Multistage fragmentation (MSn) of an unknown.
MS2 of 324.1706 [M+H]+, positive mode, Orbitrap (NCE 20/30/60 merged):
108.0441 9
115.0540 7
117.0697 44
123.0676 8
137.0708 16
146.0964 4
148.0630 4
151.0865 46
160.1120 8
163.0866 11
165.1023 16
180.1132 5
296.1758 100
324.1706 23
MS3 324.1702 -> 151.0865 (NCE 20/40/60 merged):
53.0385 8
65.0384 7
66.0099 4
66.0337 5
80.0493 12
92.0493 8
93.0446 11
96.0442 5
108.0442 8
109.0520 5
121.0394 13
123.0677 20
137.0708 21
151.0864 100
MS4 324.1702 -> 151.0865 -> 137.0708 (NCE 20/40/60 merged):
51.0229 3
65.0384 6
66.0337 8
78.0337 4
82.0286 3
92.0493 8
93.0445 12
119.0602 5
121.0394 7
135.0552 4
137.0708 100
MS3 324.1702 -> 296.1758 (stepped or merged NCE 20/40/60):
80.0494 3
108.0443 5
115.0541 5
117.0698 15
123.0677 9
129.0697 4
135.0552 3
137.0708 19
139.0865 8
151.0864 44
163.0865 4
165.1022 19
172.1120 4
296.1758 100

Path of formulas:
C19H22N3O2+ -(C11H11NO)-> C8H11N2O+ -(CH2)-> C7H9N2O+
C19H22N3O2+ -(CO)-> C18H22N3O+
Write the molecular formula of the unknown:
C19H21N3O2
Output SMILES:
O=C1CN(C2Cc3ccccc3C2)CCN1c1ccnc(OC)c1
